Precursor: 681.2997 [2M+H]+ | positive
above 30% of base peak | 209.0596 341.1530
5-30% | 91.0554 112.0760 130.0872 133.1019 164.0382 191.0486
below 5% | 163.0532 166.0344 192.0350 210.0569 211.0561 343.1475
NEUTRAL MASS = 340.1457
FORMULA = C16H24N2O4S
PRECURSOR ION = C32H49N4O8S2+
RDBE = 6
GROUPS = carboxylic acid; sulfonamide; benzene ring; piperidine
SMILES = CCCC(NS(=O)(=O)N1CCC(C(=O)O)CC1)c1ccccc1
INSTRUMENT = Bruker timsTOF Pro 2
COLLISION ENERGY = stepped 20/40/60 eV
CCS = 249.0
